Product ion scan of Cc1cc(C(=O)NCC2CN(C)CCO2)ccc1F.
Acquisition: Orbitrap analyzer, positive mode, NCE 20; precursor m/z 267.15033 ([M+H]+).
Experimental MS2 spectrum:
strong (>30%): 267.15034 [C14H20FN2O2+] 137.03948 [C8H6FO+] 114.09105 [C6H12NO+]
medium (5-30%): 150.07116 [C9H9FN+]
weak (<5%): 100.07540 [C5H10NO+]
